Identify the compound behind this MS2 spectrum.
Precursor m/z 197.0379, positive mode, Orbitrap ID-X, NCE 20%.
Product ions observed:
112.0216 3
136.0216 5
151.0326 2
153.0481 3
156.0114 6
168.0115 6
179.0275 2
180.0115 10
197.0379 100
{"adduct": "[M+H]+", "neutral_mass": "196.0306", "fragments": "180.0115 C8H6NO2S+, 153.0481 C7H9N2S+, 136.0216 C7H6NS+", "neutral_losses": "H3N (ammonia) to 180.0115; CO2 (carbon dioxide) to 153.0481", "formula": "C8H8N2O2S", "smiles": "Cc1nn(C)c2sc(C(=O)O)cc12"}
